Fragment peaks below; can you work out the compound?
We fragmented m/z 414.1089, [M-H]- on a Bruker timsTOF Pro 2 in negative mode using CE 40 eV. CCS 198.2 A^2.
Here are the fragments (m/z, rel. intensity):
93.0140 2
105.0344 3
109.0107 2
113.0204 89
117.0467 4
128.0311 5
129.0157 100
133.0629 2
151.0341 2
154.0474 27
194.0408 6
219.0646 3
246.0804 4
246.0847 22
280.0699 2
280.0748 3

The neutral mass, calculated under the [M-H]- assumption, is 414.1089 + 1.0073 = 415.1162 Da.
193 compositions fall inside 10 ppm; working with C21H19F2N3O2S (-1.0 ppm; RDBE 13).
Going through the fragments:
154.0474 C8H6F2N-, loss of C13H12N2O2S
129.0157 C6H3F2O-, loss of C15H15N3OS
113.0204 C6H3F2-, loss of C15H15N3O2S
Identification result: N-[(6S)-2-amino-4,5,6,7-tetrahydro-1,3-benzothiazol-6-yl]-2-(3,4-difluorophenoxy)-2-phenylacetamide (C21H19F2N3O2S) with SMILES Nc1nc2c(s1)CC(NC(=O)C(Oc1ccc(F)c(F)c1)c1ccccc1)CC2.
